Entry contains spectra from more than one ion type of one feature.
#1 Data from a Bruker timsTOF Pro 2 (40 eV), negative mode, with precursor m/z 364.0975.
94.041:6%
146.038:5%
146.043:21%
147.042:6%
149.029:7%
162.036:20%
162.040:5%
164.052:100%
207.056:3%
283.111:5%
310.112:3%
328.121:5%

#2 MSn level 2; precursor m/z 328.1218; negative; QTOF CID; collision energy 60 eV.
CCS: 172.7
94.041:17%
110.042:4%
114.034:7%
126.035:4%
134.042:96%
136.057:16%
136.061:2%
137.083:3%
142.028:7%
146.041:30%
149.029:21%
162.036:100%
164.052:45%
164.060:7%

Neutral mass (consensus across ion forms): 329.1281 from 364.0975 as [M+Cl]-, 329.1291 from 328.1218 as [M-H]-
- Empirical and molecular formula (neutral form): C16H16FN5O2
- Assign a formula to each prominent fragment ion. from the [M+Cl]- precursor, 328.121 C16H15FN5O2-; 164.052 C9H7FNO-; 162.036 C9H5FNO-; 146.043 C9H5FN-; 94.041 C4H4N3-
- Connectivity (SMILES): O=C(NCCNc1cnccn1)C1CC(=O)Nc2cc(F)ccc21
